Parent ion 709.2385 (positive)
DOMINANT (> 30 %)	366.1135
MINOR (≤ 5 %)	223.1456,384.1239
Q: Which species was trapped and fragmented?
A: [2M+Na]+
Q: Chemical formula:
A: C19H21NO3S
Q: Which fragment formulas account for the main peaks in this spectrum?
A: 366.1135 C19H21NNaO3S+
Q: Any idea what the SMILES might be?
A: CCS(=O)(=O)c1cccc(C(=O)N(C)C2Cc3ccccc3C2)c1
Q: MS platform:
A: Bruker timsTOF Pro 2
Q: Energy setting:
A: 40 eV
Q: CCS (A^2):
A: 242.7
